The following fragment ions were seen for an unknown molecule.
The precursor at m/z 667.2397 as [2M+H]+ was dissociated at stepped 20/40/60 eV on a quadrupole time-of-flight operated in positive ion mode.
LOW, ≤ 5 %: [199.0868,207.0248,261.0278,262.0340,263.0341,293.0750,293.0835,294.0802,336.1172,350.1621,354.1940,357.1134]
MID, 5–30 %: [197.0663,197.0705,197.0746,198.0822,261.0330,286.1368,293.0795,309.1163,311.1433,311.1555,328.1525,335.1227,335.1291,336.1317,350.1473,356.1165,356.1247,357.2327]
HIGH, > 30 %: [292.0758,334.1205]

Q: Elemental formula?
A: C16H19N3O3S
Q: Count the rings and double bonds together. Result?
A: 9
Q: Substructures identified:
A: amide, sulfonamide, benzene ring, pyridine
Q: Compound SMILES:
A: CC(C)N(C)S(=O)(=O)c1ccc(NC(=O)c2ccncc2)cc1
